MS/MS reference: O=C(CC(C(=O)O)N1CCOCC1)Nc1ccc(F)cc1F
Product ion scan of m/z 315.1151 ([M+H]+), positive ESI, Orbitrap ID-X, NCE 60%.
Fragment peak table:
45.0333 [32]
54.0336 [3]
68.0491 [6]
70.0647 [9]
85.0518 [4]
98.0596 [8]
100.0388 [8]
114.0909 [6]
126.0545 [19]
128.0302 [3]
140.0703 [3]
144.0651 [100]
